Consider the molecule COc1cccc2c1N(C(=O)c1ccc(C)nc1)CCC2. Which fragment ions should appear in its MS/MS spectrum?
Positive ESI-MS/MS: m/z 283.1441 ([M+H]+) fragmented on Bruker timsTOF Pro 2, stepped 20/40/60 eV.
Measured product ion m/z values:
mass/charge = 92.050 93.058 103.055 120.045 122.060 148.076 162.092 195.092 223.123 239.118 283.144
INTENSITY = 10 25 3 11 11 7 5 4 21 7 100
Collision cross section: 165.3
